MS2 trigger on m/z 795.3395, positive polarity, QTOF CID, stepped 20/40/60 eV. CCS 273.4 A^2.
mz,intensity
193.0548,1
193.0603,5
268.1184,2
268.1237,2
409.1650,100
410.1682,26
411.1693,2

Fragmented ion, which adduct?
[2M+Na]+
What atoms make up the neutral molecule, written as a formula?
C20H23FN4O3
Structural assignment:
CC1(C)CN(C(=O)CN2CCOCC2=O)C1c1nccn1-c1cccc(F)c1
Name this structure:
4-(2-{2-[1-(3-fluorophenyl)-1H-imidazol-2-yl]-3,3-dimethylazetidin-1-yl}-2-oxoethyl)morpholin-3-one
